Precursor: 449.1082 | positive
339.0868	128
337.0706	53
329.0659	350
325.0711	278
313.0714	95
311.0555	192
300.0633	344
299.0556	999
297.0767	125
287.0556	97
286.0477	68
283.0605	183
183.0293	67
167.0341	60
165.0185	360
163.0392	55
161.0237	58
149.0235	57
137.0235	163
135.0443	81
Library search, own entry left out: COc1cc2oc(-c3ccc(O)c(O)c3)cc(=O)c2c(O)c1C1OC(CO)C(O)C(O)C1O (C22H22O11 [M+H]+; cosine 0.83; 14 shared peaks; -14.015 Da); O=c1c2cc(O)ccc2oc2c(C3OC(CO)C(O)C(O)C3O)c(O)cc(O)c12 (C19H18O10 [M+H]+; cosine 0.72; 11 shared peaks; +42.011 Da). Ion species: [M+H]+. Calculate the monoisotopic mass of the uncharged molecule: 448.1006. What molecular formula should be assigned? C21H20O11. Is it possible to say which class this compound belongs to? Flavonoids / Flavonoid glycosides. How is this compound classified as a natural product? Shikimates and Phenylpropanoids > Flavonoids. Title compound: Orientin. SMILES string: O=c1cc(-c2ccc(O)c(O)c2)oc2c(C3OC(CO)C(O)C(O)C3O)c(O)cc(O)c12. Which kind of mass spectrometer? Orbitrap ID-X. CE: NCE 60%.
